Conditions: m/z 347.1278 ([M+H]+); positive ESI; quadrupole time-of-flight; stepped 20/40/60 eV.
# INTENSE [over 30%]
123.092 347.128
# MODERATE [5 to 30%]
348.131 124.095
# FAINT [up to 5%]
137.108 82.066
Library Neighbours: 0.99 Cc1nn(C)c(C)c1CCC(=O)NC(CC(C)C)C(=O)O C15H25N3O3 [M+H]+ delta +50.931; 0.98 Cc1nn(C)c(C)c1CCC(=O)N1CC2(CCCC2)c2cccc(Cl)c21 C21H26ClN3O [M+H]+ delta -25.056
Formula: C17H19ClN4O2
Fragments: 137.108 C8H13N2+, 123.092 C7H11N2+
Smiles: COc1c(Cl)cccc1-c1noc(CCc2c(C)nn(C)c2C)n1
Name: 3-(3-chloro-2-methoxyphenyl)-5-[2-(1,3,5-trimethyl-1H-pyrazol-4-yl)ethyl]-1,2,4-oxadiazole
